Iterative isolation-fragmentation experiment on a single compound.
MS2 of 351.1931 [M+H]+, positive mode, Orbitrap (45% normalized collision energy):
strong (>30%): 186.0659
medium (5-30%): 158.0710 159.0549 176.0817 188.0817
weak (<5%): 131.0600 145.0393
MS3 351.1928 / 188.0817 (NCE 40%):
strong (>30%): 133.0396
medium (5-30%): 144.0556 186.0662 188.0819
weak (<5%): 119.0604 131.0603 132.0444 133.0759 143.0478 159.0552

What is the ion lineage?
C19H23N6O+, minus C9H13N3 gives C10H10N3O+
Question: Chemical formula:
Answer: C19H22N6O
Question: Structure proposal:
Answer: Cn1cc(-c2ncccc2C(=O)N2CCC(c3ccnn3C)CC2)cn1
